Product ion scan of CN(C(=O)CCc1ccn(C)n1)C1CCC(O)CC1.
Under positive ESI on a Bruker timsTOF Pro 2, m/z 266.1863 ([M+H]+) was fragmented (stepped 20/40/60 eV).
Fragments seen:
[(81.0707,4%) C6H9+;(95.0609,60%) C5H7N2+;(109.0765,29%) C6H9N2+;(130.1235,3%) C7H16NO+;(137.0717,100%) C7H9N2O+;(266.1869,19%) C14H24N3O2+]
CCS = 166.7
